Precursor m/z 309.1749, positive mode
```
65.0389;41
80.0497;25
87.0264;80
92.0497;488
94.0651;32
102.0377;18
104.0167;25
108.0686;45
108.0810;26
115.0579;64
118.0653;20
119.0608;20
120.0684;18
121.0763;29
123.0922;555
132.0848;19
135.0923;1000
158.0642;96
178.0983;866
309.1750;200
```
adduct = [M+H]+
neutral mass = 308.1671
candidate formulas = C16H30Cl2O (+0.8 ppm), C15H30ClO2P (+1.4 ppm), C15H24N4OS (+1.8 ppm); 21 CHNOPSFCl formulas within 10 ppm
formula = C15H24N4OS
groups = urea, thioether, pyridine
smiles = CC1SCCN(C(=O)NCc2cccnc2N(C)C)C1C
name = N-{[2-(dimethylamino)pyridin-3-yl]methyl}-2,3-dimethylthiomorpholine-4-carboxamide
instrument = Bruker timsTOF Pro 2
collision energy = stepped 20/40/60 eV
ccs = 174.7
